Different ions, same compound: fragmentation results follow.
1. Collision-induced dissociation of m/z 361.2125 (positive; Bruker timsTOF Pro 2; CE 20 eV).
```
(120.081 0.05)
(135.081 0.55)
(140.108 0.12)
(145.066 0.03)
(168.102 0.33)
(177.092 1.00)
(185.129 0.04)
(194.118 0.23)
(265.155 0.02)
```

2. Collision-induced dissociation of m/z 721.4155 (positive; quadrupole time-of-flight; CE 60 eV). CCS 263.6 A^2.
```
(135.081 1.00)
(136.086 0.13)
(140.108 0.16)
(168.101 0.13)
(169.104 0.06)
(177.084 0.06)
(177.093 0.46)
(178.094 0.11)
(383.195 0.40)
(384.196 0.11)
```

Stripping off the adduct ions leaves 360.2052 from 361.2125 as [M+H]+; 360.2041 from 721.4155 as [2M+H]+.
{"formula": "C20H28N2O4", "fragments": "from the [2M+H]+ precursor, 168.101 C9H14NO2+", "smiles": "COC(=O)CC(NC(=O)C(C)NC(=O)C1CCCC1)c1ccc(C)cc1"}
